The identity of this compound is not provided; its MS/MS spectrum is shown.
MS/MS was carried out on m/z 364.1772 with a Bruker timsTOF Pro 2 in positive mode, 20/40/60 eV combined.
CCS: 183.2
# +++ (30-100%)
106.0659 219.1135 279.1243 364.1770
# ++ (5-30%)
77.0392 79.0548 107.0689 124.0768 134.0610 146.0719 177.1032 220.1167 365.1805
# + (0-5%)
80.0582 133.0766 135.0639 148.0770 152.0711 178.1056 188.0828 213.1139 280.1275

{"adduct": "[M+H]+", "formula": "C20H21N5O2", "smiles": "CCc1cccc(C(=O)N2CCOCC2c2ncnn2-c2ccccc2)n1"}
